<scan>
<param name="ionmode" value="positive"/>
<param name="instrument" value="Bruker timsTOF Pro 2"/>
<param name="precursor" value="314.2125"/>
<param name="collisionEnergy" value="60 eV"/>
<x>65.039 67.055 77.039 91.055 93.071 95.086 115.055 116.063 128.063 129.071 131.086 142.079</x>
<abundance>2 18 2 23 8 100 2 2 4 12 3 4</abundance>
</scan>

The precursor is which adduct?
[M+H]+
exact_mass_neutral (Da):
313.2042
Any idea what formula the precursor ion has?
C20H28NO2+
Fragment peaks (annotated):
95.086 C7H11+; 91.055 C7H7+; 67.055 C5H7+
Which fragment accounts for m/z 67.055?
C5H7+
Determine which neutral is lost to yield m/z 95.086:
C13H17NO2
Candidate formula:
C20H27NO2
From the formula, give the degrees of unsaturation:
8
What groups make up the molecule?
amide, benzene ring
Can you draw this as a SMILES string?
O=C(NCC1(c2ccccc2)CCOCC1)C1CC2CCC1C2
